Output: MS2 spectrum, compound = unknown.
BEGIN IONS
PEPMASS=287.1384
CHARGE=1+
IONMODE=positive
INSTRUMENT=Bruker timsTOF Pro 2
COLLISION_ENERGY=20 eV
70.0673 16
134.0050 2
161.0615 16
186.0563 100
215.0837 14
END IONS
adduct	[M+H]+
formula	C16H18N2O3
smiles	n1cc(C(=O)N2CCC2COC)c(O)c2ccc(C)cc12
